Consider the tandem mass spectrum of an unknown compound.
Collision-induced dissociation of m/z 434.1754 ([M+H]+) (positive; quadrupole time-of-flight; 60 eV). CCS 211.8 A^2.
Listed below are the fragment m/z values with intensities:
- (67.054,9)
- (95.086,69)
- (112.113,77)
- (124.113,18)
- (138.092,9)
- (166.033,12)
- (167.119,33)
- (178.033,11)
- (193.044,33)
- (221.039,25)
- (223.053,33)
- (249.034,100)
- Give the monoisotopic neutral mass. 433.1671
- Deduce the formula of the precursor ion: C21H28N3O5S+
- Which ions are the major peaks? 223.053 C10H11N2O2S+; 193.044 C9H9N2OS+; 167.119 C9H15N2O+; 112.113 C7H14N+; 95.086 C7H11+
- Fragment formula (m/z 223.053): C10H11N2O2S+
- What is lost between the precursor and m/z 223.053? C11H17NO3
- What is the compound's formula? C21H27N3O5S
- What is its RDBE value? 10
- Substructures: ester, amide, imide, urea, thiophene
- SMILES: CCOC(=O)c1c(NC(=O)CN2C(=O)NC3(CCC(C)CC3)C2=O)sc2c1CCC2
